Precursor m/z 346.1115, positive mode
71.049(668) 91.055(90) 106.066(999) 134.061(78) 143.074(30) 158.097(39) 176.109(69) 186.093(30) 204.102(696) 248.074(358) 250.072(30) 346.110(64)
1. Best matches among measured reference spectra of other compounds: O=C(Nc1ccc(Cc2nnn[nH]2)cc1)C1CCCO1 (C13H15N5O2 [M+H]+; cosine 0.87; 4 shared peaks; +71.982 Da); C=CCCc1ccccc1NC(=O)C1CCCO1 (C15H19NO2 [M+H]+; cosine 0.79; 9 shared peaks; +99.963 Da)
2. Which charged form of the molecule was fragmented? [M+H]+
3. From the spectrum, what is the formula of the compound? C18H19NO4S
4. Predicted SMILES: c1cccc(S(=O)(=O)Cc2ccccc2NC(=O)C2CCCO2)c1
5. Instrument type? Bruker timsTOF Pro 2
6. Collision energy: stepped 20/40/60 eV
7. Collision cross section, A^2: 175.0
